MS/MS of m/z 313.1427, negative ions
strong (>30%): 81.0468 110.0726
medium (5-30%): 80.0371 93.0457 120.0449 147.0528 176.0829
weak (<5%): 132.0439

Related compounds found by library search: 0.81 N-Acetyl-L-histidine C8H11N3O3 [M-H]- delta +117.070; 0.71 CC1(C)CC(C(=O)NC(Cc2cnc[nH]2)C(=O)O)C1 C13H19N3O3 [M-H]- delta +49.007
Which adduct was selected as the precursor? [M-H]-
Elemental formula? C15H18N6O2
Write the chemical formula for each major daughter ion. 176.0829 C9H10N3O-; 110.0726 C5H8N3-; 93.0457 C5H5N2-; 81.0468 C4H5N2-; 80.0371 C4H4N2-
Structure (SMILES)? n1cc[nH]c1CCNC(=O)Cc1c(C)nc2cc(=O)[nH]n2c1C
Which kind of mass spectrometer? Bruker timsTOF Pro 2
Energy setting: 60 eV
Collision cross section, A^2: 169.8
